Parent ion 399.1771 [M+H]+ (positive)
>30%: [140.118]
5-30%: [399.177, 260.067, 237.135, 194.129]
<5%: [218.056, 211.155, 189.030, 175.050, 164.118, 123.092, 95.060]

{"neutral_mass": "398.1703", "formula": "C19H22N6O4", "fragments": "260.067 C12H10N3O4+, 237.135 C11H17N4O2+, 194.129 C10H16N3O+, 140.118 C7H14N3+, 123.092 C7H11N2+", "rdbe": "12", "smiles": "Cc1[nH]ncc1CCCNC(=O)CCNC(=O)c1cc2cccc([N+](=O)[O-])c2[nH]1", "instrument": "Orbitrap ID-X", "collision_energy": "NCE 20%"}
